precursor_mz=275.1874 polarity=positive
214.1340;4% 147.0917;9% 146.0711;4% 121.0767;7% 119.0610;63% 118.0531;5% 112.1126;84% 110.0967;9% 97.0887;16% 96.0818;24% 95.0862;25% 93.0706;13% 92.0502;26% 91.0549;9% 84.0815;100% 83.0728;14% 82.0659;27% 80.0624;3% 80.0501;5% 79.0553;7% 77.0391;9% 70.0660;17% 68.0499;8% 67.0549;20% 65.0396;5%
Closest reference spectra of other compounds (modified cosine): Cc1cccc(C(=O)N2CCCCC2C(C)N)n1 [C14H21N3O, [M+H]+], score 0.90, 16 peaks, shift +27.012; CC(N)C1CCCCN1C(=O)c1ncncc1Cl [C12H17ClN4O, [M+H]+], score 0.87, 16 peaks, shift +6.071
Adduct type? [M+H]+
Formula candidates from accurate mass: C15H22N4O (+2.8 ppm), C13H27N2O2P (-3.3 ppm), C10H22F4N4 (+7.5 ppm), C12H26N4OS (-9.5 ppm); 9 CHNOPSFCl formulas within 10 ppm
So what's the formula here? C15H22N4O
Annotation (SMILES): CC(N)C1CCCCN1C(=O)c1ccnc(C2CC2)n1
Which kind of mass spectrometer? Bruker timsTOF Pro 2
CE: 60 eV
Collision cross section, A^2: 172.6
